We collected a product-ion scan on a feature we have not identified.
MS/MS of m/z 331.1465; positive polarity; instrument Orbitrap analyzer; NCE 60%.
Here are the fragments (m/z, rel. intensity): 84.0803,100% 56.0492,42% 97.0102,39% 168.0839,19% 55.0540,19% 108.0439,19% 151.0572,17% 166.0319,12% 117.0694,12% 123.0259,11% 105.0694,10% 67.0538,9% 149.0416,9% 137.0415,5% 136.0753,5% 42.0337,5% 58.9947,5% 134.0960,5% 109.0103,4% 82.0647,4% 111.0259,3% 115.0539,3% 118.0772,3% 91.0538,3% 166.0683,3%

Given [M+H]+, one obtains M = 331.1465 - 1.0073 = 330.1392 Da.
Got 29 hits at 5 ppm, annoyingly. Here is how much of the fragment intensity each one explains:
C13H23ClN6S -0.4 ppm, 93%
C11H19FN8OS +1.7 ppm, 100%
C10H18N8O5 -2.4 ppm, 83%
C18H22N2O2S -3.0 ppm, 100%
C16H21F3N2S +4.5 ppm, 90%
Fragment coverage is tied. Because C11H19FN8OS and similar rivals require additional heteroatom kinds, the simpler C18H22N2O2S is chosen (-3.0 ppm; RDBE 9).
Candidate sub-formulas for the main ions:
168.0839 C9H14NS+, loss of C9H9NO2
97.0102 C5H5S+, loss of C13H18N2O2
84.0803 C5H10N+, loss of C13H13NO2S; tetrahydropyridinium (piperidine type)
56.0492 C3H6N+, loss of C15H17NO2S
55.0540 C4H7+, loss of C14H16N2O2S
For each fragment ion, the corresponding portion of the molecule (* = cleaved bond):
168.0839 *N1CCC(c2cccs2)CC1
97.0102 *C(*)c1cccs1
84.0803 *C1CCN(*)CC1
The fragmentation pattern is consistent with CCOc1ccc(NC(=O)N2CCC(c3cccs3)CC2)cc1, formula C18H22N2O2S.
